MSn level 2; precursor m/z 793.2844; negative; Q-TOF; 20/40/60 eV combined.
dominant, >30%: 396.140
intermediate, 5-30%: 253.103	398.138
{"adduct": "[2M-H]-", "formula": "C21H23N3O3S", "groups": "amide; sulfonamide; benzene ring; indole", "smiles": "Cc1ccc(S(=O)(=O)N2CCCN(C(=O)c3c[nH]c4ccccc34)CC2)cc1"}
